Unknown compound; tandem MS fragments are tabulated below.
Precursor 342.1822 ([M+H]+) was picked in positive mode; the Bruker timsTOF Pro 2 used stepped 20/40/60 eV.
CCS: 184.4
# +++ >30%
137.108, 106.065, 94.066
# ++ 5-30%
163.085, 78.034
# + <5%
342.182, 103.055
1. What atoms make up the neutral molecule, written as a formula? C19H23N3O3
2. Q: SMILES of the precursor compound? COc1cccc2c1OCC(NC(=O)N(C)CCc1ccccn1)C2
3. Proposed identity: 3-(8-methoxy-3,4-dihydro-2H-1-benzopyran-3-yl)-1-methyl-1-[2-(pyridin-2-yl)ethyl]urea
